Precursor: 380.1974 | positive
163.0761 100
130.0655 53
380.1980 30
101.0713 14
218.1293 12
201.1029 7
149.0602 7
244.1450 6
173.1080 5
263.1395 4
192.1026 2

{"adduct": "[M+H]+", "formula": "C22H25N3O3", "fragments": "218.1293 C12H16N3O+; 201.1029 C12H13N2O+; 163.0761 C10H11O2+; 130.0655 C9H8N+; 101.0713 C4H9N2O+", "groups": "urea; benzene ring; indole", "smiles": "CCN(Cc1ccc2[nH]ccc2c1)C(=O)NC(C)c1ccc2c(c1)OCCO2", "instrument": "Bruker timsTOF Pro 2", "collision_energy": "20 eV", "ccs": "190.8"}
